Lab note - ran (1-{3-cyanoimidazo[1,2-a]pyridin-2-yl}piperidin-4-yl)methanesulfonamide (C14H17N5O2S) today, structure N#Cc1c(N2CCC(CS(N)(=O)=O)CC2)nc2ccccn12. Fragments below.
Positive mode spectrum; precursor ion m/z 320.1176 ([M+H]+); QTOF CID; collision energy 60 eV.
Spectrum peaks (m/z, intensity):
strong (>30%): 144.056 [C8H6N3+] 171.067 [C9H7N4+]
medium (5-30%): 78.034 79.042 143.048 157.064 158.066 169.052 [C9H5N4+] 170.069 184.080 185.083 [C10H9N4+] 196.087 [C12H10N3+] 197.084 209.083 [C12H9N4+] 211.098 [C12H11N4+]
weak (<5%): 117.044 [C7H5N2+] 119.060 [C7H7N2+] 156.056 [C9H6N3+] 183.066 [C10H7N4+] 194.071 [C12H8N3+]
Ion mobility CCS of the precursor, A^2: 170.5
